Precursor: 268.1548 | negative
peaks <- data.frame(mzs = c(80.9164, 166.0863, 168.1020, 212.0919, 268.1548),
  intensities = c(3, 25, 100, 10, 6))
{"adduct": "[M-H]-", "formula": "C14H23NO4", "fragments": "212.0919 C10H14NO4-; 168.1020 C9H14NO2-; 166.0863 C9H12NO2-", "smiles": "CC(C)(C)OC(=O)N1CCC2(CC1)CC(C(=O)O)C2", "instrument": "Orbitrap ID-X", "collision_energy": "NCE 45"}
